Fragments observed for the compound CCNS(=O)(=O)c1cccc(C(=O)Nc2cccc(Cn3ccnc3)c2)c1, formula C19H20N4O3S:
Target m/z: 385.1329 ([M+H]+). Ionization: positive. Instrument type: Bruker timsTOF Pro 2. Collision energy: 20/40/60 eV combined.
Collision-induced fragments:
tall, >30%	210.092 [C14H12NO+], 385.134 [C19H21N4O3S+]
medium, 5-30%	132.045 [C8H6NO+], 165.071, 167.077, 170.061, 182.061, 182.097 [C13H12N+], 184.076, 190.065 [C14H8N+], 191.071, 192.081 [C14H10N+], 195.069, 208.076 [C14H10NO+], 209.083, 317.096 [C16H17N2O3S+]
short, <5%	105.034 [C7H5O+], 152.063, 180.081 [C13H10N+], 340.076 [C17H14N3O3S+]
CCS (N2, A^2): 182.8
